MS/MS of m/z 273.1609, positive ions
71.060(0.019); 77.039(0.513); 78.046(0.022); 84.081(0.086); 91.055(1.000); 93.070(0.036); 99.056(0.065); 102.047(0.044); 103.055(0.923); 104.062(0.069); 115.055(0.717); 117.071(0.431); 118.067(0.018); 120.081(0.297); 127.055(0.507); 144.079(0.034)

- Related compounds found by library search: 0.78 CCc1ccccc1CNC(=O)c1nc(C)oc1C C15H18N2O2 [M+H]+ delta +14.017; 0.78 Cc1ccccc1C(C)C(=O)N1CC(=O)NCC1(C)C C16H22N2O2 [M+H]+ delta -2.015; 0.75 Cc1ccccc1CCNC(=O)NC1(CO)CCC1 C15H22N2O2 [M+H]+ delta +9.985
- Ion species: [M+H]+
- What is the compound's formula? C16H20N2O2
- Top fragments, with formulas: 115.055 C9H7+, 103.055 C8H7+, 91.055 C7H7+
- Fingerprint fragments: 120.081 = phenylalanine immonium; 91.055 = benzyl/tropylium; 77.039 = phenyl
- Give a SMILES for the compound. O=C1CCN(CC2CC2)C(=O)C(Cc2ccccc2)N1
- MS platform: Bruker timsTOF Pro 2
- CE: 60 eV
